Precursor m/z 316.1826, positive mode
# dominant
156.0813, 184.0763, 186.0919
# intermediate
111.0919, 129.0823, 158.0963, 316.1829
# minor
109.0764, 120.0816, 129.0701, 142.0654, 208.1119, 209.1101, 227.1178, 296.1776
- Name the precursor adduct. [M+H]+
- Candidate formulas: C10H24ClF2N7 (+1.1 ppm), C18H22FN3O (+2.0 ppm), C21H21N3 (+5.6 ppm); 22 CHNOPSFCl formulas within 10 ppm
- Neutral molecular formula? C18H22FN3O
- For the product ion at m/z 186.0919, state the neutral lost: C6H11FN2
- Propose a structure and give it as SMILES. Cc1ccc2cc(C(=O)N3CCNCC(C)(F)C3)c(C)nc2c1
- Instrument: Bruker timsTOF Pro 2
- CE: 40 eV
- Collision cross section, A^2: 174.2
